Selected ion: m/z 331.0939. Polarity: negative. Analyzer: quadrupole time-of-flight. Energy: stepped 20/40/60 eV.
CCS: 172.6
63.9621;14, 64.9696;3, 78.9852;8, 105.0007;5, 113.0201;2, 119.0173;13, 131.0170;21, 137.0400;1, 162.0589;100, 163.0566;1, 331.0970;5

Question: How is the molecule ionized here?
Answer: [M-H]-
Question: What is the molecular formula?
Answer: C14H18F2N2O3S
Question: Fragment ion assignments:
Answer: 162.0589 C6H12NO2S-; 131.0170 C5H7O2S-; 63.9621 O2S-
Question: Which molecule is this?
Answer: N-[(2,5-difluorophenyl)methyl]-2-(4-methyl-1,1-dioxo-1lambda6-thiomorpholin-3-yl)acetamide
Question: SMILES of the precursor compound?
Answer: CN1CCS(=O)(=O)CC1CC(=O)NCc1cc(F)ccc1F
